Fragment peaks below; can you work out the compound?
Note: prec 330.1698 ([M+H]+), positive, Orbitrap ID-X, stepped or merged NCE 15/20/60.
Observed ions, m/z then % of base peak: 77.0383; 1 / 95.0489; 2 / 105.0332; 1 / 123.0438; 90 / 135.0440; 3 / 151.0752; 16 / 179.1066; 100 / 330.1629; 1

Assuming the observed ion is [M+H]+, M is 330.1698 - 1.0073 = 329.1625 Da.
Q: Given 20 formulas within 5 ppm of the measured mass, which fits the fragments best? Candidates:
C19H23NO4 -0.6 ppm, 100%
C14H24ClN5O2 +2.0 ppm, 100%
C13H24N5O3P +2.6 ppm, 100%
Equal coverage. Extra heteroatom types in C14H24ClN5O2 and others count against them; C19H23NO4 stands (-0.6 ppm, RDBE 9).
Fragment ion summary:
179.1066 C11H15O2+, loss of C8H9NO2
151.0752 C9H11O2+, loss of C10H13NO2
135.0440 C8H7O2+, loss of C11H17NO2; methylenedioxybenzyl or methoxybenzoyl
123.0438 C7H7O2+, loss of C12H17NO2
For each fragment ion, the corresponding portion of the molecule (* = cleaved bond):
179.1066 *Cc1ccc(OCC)c(OCC)c1
135.0440 *Cc1ccc2c(c1)OCO2
123.0438 *c1ccc2c(c1)OCO2
Conclusion: 1-(1,3-benzodioxol-5-yl)-N-(3,4-diethoxybenzyl)methanamine, C19H23NO4, CCOc1ccc(CNCc2ccc3c(c2)OCO3)cc1OCC.
